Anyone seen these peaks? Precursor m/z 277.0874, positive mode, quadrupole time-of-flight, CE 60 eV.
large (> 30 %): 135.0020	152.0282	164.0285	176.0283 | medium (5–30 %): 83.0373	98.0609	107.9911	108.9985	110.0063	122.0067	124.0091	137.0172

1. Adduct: [M+H]+
2. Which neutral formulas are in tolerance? C13H15F3OS (+2.0 ppm), C11H12N6OS (+2.9 ppm), C9H17N4O2PS (-3.1 ppm), C5H12ClF3N8 (-8.8 ppm); 38 CHNOPSFCl formulas within 10 ppm
3. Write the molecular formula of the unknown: C11H12N6OS
4. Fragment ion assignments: 164.0285 C7H6N3S+; 152.0282 C6H6N3S+; 135.0020 C6H3N2S+
5. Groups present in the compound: methoxy; thiophene; pyrimidine
6. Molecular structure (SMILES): COCc1nnc(CNc2ncnc3sccc23)[nH]1
